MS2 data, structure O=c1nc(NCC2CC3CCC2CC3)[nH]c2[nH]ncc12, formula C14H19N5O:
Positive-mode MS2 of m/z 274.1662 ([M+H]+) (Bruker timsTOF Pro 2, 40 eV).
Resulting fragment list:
274.1668:28 152.0574:100 135.0307:87 123.1175:9 95.0863:4 81.0708:82 79.0552:18 77.0395:3 67.0552:10
